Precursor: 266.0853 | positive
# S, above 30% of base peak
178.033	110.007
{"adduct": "[M+H]+", "formula": "C13H15NO3S", "fragments": "178.033 C9H8NOS+", "smiles": "c1(-c2cccs2)nc(CC(=O)OC(C)C)c(C)o1", "instrument": "Bruker timsTOF Pro 2", "collision_energy": "40 eV", "ccs": "161.5"}
